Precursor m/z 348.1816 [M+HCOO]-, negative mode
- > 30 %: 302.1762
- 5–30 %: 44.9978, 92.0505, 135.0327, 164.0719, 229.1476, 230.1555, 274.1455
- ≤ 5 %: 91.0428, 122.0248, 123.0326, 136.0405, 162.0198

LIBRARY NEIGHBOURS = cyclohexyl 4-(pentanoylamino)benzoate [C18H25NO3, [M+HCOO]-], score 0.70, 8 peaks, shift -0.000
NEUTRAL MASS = 303.1834
FORMULA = C18H25NO3
NAME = ethyl 4-[(3-cyclohexylpropanoyl)amino]benzoate
SMILES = CCOC(=O)c1ccc(NC(=O)CCC2CCCCC2)cc1
INSTRUMENT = Orbitrap ID-X
COLLISION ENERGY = stepped or merged NCE 15/20/60
